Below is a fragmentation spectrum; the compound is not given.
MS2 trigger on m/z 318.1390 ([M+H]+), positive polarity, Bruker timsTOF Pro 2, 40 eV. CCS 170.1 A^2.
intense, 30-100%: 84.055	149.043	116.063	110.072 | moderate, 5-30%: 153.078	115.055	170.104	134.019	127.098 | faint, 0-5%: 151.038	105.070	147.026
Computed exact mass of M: 317.1310. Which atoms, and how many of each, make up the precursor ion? C15H20N5OS+. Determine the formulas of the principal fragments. 149.043 C9H9S+, 116.063 C9H8+, 84.055 C3H6N3+. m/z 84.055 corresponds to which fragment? C3H6N3+. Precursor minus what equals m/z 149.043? C6H11N5O. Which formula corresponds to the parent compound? C15H19N5OS. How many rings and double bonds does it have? 9. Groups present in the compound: urea, thioether, benzene ring. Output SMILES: CC(NC(=O)NC1CCSc2ccccc21)c1nncn1C.
